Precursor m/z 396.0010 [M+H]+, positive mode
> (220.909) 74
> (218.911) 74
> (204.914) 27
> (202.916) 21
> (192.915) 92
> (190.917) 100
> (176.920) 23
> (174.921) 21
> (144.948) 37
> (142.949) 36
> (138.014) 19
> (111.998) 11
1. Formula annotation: C15H14BrN3O3S
2. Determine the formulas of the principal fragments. 218.911 C6H4BrO2S+, 202.916 C6H4BrOS+, 190.917 C5H4BrOS+, 174.921 C5H4BrS+, 142.949 C5H4Br+, 138.014 C5H4N3S+
3. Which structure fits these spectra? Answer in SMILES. CCOc1ccc(Br)cc1S(=O)(=O)n1nnc2cc(C)ccc21
4. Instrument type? Bruker timsTOF Pro 2
5. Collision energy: 40 eV
6. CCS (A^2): 177.0
